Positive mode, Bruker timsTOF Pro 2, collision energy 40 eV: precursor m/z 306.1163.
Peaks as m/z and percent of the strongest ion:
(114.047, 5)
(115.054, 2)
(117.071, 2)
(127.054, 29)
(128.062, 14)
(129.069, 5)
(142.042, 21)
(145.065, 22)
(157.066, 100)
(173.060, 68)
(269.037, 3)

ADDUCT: [M+H]+
NEUTRAL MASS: 305.1086
PRECURSOR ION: C16H20NO3S+
FRAGMENTS: 157.066 C11H9O+; 145.065 C10H9O+; 142.042 C10H6O+; 129.069 C10H9+; 128.062 C10H8+; 127.054 C10H7+; 114.047 C9H6+
FORMULA: C16H19NO3S
RDBE: 8
GROUPS: methoxy; sulfonamide; benzene ring
SMILES: COc1ccc(S(=O)(=O)NC2CCCC2)c2ccccc12
